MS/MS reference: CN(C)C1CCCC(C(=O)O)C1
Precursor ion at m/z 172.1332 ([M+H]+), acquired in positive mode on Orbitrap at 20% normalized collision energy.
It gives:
46.065	37	C2H8N+
81.070	52	C6H9+
109.065	12	C7H9O+
127.075	27	C7H11O2+
172.133	100	C9H18NO2+
